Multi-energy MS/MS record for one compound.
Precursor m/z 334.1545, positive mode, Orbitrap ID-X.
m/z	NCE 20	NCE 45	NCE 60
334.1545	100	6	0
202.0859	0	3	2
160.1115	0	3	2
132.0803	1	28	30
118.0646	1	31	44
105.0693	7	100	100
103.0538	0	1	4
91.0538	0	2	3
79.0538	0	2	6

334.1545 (C20H20N3O2+) dominates at low energy and 105.0693 (C8H9+) at high energy.
Question: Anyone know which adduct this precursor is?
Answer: [M+H]+
Question: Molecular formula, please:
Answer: C20H19N3O2
Question: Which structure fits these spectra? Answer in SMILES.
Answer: COc1c(C#N)cc(C#N)cc1OCCCN1Cc2ccccc2C1
